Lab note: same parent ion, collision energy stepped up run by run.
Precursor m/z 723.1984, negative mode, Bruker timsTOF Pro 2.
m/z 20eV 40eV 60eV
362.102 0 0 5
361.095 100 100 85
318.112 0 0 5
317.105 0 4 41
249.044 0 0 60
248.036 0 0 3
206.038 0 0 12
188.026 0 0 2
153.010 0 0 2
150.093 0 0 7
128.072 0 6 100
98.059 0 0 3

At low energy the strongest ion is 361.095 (C18H18ClN2O4-), but at high energy 128.072 (C6H10NO2-) outgrows it.
Adduct	[2M-H]-
Fragments	361.095 C18H18ClN2O4-, 249.044 C12H10ClN2O2-, 206.038 C11H9ClNO-, 128.072 C6H10NO2-
Formula	C18H19ClN2O4
Smiles	CC1(C(=O)O)CCN(C(=O)CCc2ncc(-c3ccc(Cl)cc3)o2)C1
